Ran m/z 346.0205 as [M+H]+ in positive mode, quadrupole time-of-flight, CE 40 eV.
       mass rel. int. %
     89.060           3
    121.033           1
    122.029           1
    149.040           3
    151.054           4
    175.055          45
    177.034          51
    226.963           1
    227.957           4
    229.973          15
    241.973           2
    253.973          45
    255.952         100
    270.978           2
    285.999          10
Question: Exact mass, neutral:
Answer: 345.0124
Question: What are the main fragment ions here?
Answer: 285.999 C10H10BrFN3O+, 255.952 C8H4BrFN3O+, 253.973 C9H6BrFN3+, 229.973 C7H6BrFN3+, 227.957 C7H4BrFN3+
Question: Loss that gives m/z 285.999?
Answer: C2H4O2
Question: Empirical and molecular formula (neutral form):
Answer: C12H13BrFN3O3
Question: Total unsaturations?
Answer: 7
Question: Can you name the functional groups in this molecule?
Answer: amide; methoxy; benzene ring; imidazole; aryl fluoride; aryl bromide
Question: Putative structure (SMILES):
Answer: COCC(OC)C(=O)Nc1nc2cc(Br)c(F)cc2[nH]1
